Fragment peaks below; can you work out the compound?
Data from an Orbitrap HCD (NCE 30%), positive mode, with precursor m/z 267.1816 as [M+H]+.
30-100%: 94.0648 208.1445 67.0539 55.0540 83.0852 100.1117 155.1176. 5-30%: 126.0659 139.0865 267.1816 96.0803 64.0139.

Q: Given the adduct [M+H]+, what is the neutral mass? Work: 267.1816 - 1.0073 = 266.1743 Da.
Formula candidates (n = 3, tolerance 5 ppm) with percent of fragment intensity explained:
C13H22N4O2 +0.2 ppm, 98%
C8H23ClN8 +3.4 ppm, 44%
C10H23FN4O3 -4.1 ppm, 44%
The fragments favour C13H22N4O2 (+0.2 ppm; RDBE 5).
So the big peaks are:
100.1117 C6H14N+, loss of C7H9N3O2
96.0803 C6H10N+, loss of C7H13N3O2
94.0648 C6H8N+, loss of C7H15N3O2
83.0852 C6H11+, loss of C7H12N4O2
67.0539 C5H7+, loss of C8H16N4O2
55.0540 C4H7+, loss of C9H16N4O2
Which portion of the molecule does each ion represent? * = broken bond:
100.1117 *NCC(*)CC(C)C
96.0803 *NCC(*)CC(C)C
83.0852 *CC(*)CC(C)C
67.0539 *C(*)CC(C)C
The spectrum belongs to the C13H22N4O2 compound CC(C)CC(O)CNC(=O)Cn1cc(C2CC2)nn1.
Record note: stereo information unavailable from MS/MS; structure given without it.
